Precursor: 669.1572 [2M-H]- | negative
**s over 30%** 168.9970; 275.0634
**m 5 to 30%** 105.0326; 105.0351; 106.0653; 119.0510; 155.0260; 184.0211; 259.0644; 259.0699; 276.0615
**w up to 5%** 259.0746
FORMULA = C16H17NO5S
GROUPS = carboxylic acid; methoxy; aniline nitrogen; sulfonamide; benzene ring
SMILES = COc1ccc(CC(=O)O)cc1S(=O)(=O)Nc1ccc(C)cc1
INSTRUMENT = Bruker timsTOF Pro 2
COLLISION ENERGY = 60 eV
CCS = 239.8
